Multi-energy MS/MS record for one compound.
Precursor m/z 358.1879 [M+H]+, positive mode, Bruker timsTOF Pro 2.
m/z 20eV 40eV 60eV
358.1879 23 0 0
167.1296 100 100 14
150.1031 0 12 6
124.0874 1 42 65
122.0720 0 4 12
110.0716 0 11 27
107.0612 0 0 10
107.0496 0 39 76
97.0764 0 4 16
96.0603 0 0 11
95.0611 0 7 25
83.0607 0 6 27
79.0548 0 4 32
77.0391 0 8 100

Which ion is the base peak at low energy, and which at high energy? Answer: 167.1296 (C8H15N4+) and 77.0391 (C6H5+), respectively.
1. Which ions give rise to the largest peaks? 167.1296 C8H15N4+, 150.1031 C8H12N3+, 124.0874 C6H10N3+, 122.0720 C6H8N3+, 110.0716 C5H8N3+, 107.0612 C6H7N2+, 107.0496 C7H7O+, 97.0764 C5H9N2+
2. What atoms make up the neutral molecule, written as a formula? C18H23N5O3
3. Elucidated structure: Cn1cc(N2CCN(C(=O)CNC(=O)COc3ccccc3)CC2)cn1
